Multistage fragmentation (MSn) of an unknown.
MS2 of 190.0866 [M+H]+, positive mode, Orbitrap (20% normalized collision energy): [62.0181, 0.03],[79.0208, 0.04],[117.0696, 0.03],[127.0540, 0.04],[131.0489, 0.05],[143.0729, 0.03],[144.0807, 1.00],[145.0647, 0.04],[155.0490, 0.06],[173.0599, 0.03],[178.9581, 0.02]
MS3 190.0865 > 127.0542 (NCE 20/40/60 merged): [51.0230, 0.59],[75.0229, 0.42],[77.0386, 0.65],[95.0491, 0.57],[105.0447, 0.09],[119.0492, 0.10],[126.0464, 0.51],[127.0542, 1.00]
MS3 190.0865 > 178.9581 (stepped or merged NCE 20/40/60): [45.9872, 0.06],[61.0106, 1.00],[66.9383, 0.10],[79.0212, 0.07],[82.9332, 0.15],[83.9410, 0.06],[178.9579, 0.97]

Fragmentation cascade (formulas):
C11H12NO2+ -(CH5NO2)-> C10H7+
Which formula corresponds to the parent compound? C11H11NO2. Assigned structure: C#Cc1ccc(CC(N)C(=O)O)cc1.
